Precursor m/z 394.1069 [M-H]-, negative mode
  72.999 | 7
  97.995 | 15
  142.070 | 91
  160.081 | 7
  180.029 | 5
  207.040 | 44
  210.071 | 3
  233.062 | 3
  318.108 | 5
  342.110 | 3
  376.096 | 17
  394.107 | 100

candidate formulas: C12H22ClN7O4S (-0.2 ppm), C18H22FN3O2S2 (+1.1 ppm), C12H28Cl2FN5S2 (-1.4 ppm), C14H19F6NO5 (-6.5 ppm), C19H12F3N7 (+9.0 ppm); 155 CHNOPSFCl formulas within 10 ppm
formula: C18H22FN3O2S2
fragments: 376.096 C18H19FN3OS2-, 318.108 C16H17FN3OS-, 207.040 C10H8FN2S-, 160.081 C7H14NOS-, 142.070 C7H12NS-, 97.995 C3H2N2S-, 72.999 C2H3NS-
groups: urea; benzene ring; thiazole; aryl fluoride
smiles: Fc1ccc(Cc2cnc(NC(=O)N3CCS(=O)C(C)(C)CC3)s2)cc1
instrument: Bruker timsTOF Pro 2
collision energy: stepped 20/40/60 eV
ccs: 200.4
